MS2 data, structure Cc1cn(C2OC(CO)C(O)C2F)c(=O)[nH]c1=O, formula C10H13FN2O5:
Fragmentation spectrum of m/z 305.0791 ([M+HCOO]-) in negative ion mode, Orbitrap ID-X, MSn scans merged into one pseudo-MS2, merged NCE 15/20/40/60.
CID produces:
strong (>30%): 41.9982 [CNO-] 44.9978 259.0725 [C10H12FN2O5-]
medium (5-30%): 125.0353 [C5H5N2O2-] 148.0400 191.0456 [C9H7N2O3-] 196.0608 [C9H10NO4-] 239.0665 [C10H11N2O5-] 305.0781
weak (<5%): 160.0399 167.0457 [C7H7N2O3-] 178.0503
